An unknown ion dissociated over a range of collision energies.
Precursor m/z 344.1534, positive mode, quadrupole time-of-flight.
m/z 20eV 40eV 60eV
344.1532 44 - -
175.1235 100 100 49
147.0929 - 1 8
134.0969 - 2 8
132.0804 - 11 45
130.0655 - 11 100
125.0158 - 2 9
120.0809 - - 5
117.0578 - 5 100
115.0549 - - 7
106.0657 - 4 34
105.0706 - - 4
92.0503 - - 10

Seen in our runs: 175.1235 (C11H15N2+) tops the low-energy scan, 130.0655 (C9H8N+) tops the high-energy scan.
1. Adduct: [M+H]+
2. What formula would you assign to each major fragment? 175.1235 C11H15N2+; 132.0804 C9H10N+; 130.0655 C9H8N+; 117.0578 C8H7N+; 106.0657 C7H8N+
3. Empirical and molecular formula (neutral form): C19H22ClN3O
4. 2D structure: CC(C(=O)NCc1ccc(Cl)cc1)N1CCC(c2cccnc2)C1
